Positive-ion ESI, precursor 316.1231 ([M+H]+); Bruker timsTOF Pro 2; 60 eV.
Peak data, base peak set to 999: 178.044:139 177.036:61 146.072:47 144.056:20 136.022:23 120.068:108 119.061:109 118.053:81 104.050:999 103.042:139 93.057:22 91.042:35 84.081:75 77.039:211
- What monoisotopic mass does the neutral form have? 315.1154
- Proposed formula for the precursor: C15H18N5OS+
- Annotate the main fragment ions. 178.044 C8H8N3S+; 146.072 C8H8N3+; 120.068 C7H8N2+; 119.061 C7H7N2+; 77.039 C6H5+
- Give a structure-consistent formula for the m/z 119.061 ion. C7H7N2+
- Going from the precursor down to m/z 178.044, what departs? C7H10N2O
- What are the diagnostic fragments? 77.039 = phenyl
- Neutral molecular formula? C15H17N5OS
- Count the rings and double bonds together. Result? 10
- What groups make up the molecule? thioether, benzene ring
- Identify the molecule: 5-(2-methylpropyl)-3-{[(5-phenyl-4H-1,2,4-triazol-3-yl)sulfanyl]methyl}-1,2,4-oxadiazole
- Compound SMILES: CC(C)Cc1nc(CSc2nnc(-c3ccccc3)[nH]2)no1
